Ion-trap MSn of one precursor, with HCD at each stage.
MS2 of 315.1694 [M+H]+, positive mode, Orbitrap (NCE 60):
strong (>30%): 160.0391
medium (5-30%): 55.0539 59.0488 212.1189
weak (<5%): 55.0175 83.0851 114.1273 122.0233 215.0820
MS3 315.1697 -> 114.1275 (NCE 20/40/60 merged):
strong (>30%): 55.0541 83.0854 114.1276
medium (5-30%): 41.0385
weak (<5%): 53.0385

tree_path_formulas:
C18H23N2O3+ -(C11H7NO3)-> C7H16N+
1. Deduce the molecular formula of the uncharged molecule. C18H22N2O3
2. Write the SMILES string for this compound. CN(C(=O)CCN1C(=O)c2ccccc2C1=O)C1CCCCC1
